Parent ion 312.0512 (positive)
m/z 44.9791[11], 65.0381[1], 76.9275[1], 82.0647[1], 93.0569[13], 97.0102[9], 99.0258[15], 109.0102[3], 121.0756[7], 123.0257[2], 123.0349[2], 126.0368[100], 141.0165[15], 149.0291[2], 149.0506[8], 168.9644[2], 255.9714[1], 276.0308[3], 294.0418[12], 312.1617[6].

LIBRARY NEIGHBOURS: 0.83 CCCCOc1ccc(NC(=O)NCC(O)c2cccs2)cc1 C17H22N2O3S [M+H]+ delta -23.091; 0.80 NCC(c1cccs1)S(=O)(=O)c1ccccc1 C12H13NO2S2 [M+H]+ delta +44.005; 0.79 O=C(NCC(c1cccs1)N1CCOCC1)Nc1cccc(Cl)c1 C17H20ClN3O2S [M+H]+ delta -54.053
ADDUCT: [M+H]+
FORMULA: C14H14FNO2S2
NEUTRAL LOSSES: H2O (water) to 294.0418
GROUPS: amide; alcohol; thioether; benzene ring; thiophene; aryl fluoride
SMILES: O=C(CSc1ccc(F)cc1)NCC(O)c1ccsc1
INSTRUMENT: Orbitrap ID-X
COLLISION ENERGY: merged NCE 20/30/60
